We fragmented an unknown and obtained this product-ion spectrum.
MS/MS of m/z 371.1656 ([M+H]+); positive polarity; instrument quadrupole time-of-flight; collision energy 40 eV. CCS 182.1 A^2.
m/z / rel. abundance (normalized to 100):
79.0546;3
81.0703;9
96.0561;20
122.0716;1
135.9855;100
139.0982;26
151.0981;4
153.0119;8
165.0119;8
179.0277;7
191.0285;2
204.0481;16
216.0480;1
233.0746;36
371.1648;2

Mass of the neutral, [M+H]+ basis: 371.1656 - 1.0073 = 370.1583 Da
Formula: C18H22N6OS, +2.0 ppm, RDBE 11 (one of 83 candidates at 10 ppm).
Reading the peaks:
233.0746 C12H13N2OS+, loss of C6H10N4
204.0481 C11H10NOS+, loss of C7H13N5
153.0119 C6H5N2OS+, loss of C12H18N4
139.0982 C6H11N4+, loss of C12H12N2OS
135.9855 C6H2NOS+, loss of C12H21N5
96.0561 C4H6N3+, loss of C14H17N3OS
81.0703 C6H9+, loss of C12H14N6OS
Assigned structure CN(Cc1nccc(N)n1)C1CCCN(C(=O)c2sccc2C#N)CC1; molecular formula C18H22N6OS.
